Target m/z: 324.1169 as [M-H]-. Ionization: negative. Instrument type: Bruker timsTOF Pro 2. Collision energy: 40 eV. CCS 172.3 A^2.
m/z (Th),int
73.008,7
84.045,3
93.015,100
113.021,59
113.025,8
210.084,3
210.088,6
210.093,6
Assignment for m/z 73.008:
C6H-
What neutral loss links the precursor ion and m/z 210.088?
C6H4F2
Neutral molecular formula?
C15H17F2N3O3
What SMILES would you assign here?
O=C1CN(C(=O)CCCNC(=O)c2ccc(F)cc2F)CCN1
